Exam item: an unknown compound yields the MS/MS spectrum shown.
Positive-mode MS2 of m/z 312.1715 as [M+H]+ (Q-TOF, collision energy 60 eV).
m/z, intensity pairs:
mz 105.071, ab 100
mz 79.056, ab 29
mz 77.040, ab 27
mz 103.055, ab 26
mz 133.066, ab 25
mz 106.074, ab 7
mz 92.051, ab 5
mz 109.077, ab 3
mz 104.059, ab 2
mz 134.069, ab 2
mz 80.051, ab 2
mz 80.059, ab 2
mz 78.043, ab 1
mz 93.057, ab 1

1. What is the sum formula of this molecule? C18H21N3O2
2. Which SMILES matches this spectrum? Cc1cc(C)cc(C(=O)NCCC(=O)NCc2cccnc2)c1
